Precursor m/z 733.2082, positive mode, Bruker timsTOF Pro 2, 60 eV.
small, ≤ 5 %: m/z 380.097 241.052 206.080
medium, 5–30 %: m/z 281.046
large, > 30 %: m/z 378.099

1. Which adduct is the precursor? [2M+Na]+
2. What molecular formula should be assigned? C16H21NO6S
3. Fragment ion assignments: 378.099 C16H21NNaO6S+
4. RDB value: 7
5. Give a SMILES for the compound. COc1ccc(S(=O)(=O)CC(C)C(=O)N2CCCC2C(=O)O)cc1
